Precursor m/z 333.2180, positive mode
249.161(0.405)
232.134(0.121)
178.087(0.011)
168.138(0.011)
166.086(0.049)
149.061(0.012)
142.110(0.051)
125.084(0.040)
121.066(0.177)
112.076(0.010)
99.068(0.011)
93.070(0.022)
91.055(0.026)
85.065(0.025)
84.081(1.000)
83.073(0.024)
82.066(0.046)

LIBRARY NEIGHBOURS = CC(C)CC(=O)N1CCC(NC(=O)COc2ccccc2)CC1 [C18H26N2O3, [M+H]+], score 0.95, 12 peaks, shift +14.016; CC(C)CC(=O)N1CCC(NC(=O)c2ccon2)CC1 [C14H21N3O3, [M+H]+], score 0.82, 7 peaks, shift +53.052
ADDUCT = [M+H]+
CANDIDATE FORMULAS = C19H28N2O3 (+2.2 ppm), C18H33ClO3 (-3.3 ppm), C9H26F2N8O3 (+3.4 ppm), C17H25FN6 (-5.3 ppm); 19 CHNOPSFCl formulas within 10 ppm
FORMULA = C19H28N2O3
DIAGNOSTIC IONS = 84.081 = tetrahydropyridinium (piperidine type)
GROUPS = amide; benzene ring; piperidine
SMILES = Cc1ccc(OCC(=O)NC2CCN(C(=O)CC(C)C)CC2)cc1
NAME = N-[1-(3-methylbutanoyl)piperidin-4-yl]-2-(4-methylphenoxy)acetamide
INSTRUMENT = Bruker timsTOF Pro 2
COLLISION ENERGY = 40 eV
CCS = 187.1
